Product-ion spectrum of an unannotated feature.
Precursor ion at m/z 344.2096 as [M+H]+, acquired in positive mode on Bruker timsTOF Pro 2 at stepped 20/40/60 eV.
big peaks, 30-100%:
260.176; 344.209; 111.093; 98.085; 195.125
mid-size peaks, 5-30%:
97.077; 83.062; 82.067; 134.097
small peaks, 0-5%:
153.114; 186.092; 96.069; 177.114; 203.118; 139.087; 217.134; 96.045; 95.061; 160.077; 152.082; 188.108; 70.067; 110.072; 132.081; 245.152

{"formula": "C18H25N5O2", "groups": "amide; tertiary amine; benzene ring; piperazine", "smiles": "Cc1nc(CN2CCN(CC(=O)Nc3c(C)cccc3C)CC2)no1"}
